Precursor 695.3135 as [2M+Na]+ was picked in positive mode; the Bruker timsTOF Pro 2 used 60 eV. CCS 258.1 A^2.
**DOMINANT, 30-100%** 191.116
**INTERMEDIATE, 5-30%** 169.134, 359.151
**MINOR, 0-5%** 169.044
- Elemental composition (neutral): C16H24N4O2S
- Annotate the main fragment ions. 359.151 C16H24N4NaO2S+, 191.116 C9H16N2NaO+, 169.134 C9H17N2O+
- What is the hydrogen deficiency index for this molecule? 7
- Output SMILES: C(C)Cc1csc(NC(=O)N2CCCN(C(=O)C3CC3)CC2)n1
